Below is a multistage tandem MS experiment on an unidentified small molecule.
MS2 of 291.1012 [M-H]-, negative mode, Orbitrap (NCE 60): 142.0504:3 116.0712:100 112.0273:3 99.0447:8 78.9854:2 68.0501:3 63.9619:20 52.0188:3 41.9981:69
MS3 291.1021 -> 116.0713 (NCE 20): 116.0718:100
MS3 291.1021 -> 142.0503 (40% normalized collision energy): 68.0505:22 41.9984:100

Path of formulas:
C11H19N2O5S- -(C6H9NO3S)-> C5H10NO2-
C11H19N2O5S- -(C5H11NO2S)-> C6H8NO3-
1. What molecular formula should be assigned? C11H20N2O5S
2. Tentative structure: CC(C)C(NC(=O)N(C)C1CCS(=O)(=O)C1)C(=O)O
